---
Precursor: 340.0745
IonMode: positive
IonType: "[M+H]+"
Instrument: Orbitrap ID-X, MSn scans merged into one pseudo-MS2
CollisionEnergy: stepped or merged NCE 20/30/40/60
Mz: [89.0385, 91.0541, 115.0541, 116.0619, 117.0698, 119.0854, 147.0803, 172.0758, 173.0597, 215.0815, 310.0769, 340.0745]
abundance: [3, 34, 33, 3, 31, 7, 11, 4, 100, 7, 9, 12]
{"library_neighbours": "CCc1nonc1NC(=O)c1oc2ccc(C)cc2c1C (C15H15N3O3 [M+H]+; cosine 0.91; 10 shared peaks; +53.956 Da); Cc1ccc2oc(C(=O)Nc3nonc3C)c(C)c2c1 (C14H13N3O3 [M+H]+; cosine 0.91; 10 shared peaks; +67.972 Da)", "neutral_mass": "339.0678", "formula": "C17H13N3O3S", "fragments": "173.0597 C11H9O2+, 147.0803 C10H11O+, 119.0854 C9H11+, 117.0698 C9H9+, 115.0541 C9H7+", "smiles": "Cc1ccc2c(C)c(C(=O)Nc3nonc3-c3cccs3)oc2c1"}
